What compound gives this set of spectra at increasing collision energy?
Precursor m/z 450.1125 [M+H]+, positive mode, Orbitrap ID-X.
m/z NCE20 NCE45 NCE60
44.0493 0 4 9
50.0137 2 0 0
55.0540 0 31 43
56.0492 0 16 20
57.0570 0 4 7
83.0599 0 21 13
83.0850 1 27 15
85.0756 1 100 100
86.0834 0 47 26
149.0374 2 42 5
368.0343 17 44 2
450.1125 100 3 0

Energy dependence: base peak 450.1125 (C18H23F3N3O3S2+) at low CE -> 85.0756 (C4H9N2+) at high CE.
FRAGMENTS: 368.0343 C12H13F3N3O3S2+; 149.0374 C4H9N2O2S+; 86.0834 C4H10N2+; 85.0756 C4H9N2+; 83.0850 C6H11+; 83.0599 C4H7N2+; 56.0492 C3H6N+; 55.0540 C4H7+
FORMULA: C18H22F3N3O3S2
SMILES: c1(-c2cc(C(F)(F)F)on2)csc(S(=O)(=O)N2CCN(C3CCCCC3)CC2)c1
NAME: 1-CYCLOHEXYL-4-({4-[5-(TRIFLUOROMETHYL)-1,2-OXAZOL-3-YL]THIOPHEN-2-YL}SULFONYL)PIPERAZINE
